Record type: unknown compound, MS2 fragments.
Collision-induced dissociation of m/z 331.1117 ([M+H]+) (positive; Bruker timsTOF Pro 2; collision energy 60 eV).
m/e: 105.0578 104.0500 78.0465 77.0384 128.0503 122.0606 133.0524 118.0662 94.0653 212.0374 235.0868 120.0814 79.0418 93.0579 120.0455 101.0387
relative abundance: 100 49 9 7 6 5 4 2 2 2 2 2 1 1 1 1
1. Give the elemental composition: C17H18N2O3S
2. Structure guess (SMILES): c1cc(C)c(NS(C)(=O)=O)cc1C(=O)N1CCc2ccccc21
3. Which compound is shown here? N-[5-(2,3-dihydro-1H-indole-1-carbonyl)-2-methylphenyl]methanesulfonamide
